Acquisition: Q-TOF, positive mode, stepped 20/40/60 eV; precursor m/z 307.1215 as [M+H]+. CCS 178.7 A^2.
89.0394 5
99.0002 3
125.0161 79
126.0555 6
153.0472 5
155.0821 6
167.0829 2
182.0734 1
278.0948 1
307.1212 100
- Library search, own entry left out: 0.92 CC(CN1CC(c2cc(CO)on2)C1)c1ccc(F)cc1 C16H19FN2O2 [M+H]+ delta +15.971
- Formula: C16H19ClN2O2
- Diagnostic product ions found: 125.0161 = chlorobenzyl
- Canonical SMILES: CC(CN1CC(c2cc(CO)on2)C1)c1cccc(Cl)c1
